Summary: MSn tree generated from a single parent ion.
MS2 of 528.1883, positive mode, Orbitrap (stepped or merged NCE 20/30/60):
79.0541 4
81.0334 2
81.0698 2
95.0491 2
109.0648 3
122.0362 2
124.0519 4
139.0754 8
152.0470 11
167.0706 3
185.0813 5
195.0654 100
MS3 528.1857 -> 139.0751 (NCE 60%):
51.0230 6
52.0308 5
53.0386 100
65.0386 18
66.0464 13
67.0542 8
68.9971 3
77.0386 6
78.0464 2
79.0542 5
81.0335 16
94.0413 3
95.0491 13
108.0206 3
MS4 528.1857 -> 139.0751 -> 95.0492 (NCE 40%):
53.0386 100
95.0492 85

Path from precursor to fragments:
C27H30NO10+ -(C19H19NO8)-> C8H11O2+ -(C2H4O)-> C6H7O+
1. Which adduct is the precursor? [M+H]+
2. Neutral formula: C27H29NO10
3. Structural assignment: COc1cc(C(=O)OCc2cccc(COC(=O)c3cc(OC)c(OC)c(OC)c3)n2)cc(OC)c1OC
4. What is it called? Pirozadil
